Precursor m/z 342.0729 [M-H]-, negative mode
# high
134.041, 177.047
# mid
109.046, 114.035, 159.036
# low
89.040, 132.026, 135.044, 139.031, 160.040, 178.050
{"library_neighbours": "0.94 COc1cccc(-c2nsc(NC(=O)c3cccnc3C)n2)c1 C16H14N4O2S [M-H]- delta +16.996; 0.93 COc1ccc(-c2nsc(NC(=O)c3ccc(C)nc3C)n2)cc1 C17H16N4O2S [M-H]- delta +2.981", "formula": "C17H14FN3O2S", "smiles": "COc1cccc(-c2nsc(NC(=O)c3ccc(F)cc3C)n2)c1", "instrument": "Bruker timsTOF Pro 2", "collision_energy": "60 eV", "ccs": "252.0"}
